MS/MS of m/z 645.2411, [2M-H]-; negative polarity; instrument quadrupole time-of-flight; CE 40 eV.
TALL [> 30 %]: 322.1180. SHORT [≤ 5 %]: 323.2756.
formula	C16H16F3N3O
